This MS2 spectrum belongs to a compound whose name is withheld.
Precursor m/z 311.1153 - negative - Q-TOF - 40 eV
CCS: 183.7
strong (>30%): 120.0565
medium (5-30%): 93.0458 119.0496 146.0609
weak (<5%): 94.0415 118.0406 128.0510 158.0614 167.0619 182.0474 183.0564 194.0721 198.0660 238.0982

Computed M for [M-H]-: 311.1153 + 1.0073 = 312.1226
Mass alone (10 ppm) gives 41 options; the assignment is C16H16N4O3, error +1.1 ppm, RDBE 11.
Annotated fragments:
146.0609 C9H8NO-, loss of C7H7N3O2
120.0565 C6H6N3-, loss of C10H9NO3
118.0406 C6H4N3-, loss of C10H11NO3
94.0415 C4H4N3-, loss of C12H11NO3
93.0458 C5H5N2-, loss of C11H10N2O3
Rough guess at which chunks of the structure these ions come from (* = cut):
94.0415 *N(*)c1cnccn1
Which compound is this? 3-[4-(pyrazin-2-yl)piperazine-1-carbonyl]benzoic acid, C16H16N4O3, SMILES O=C(O)c1cccc(C(=O)N2CCN(c3cnccn3)CC2)c1.
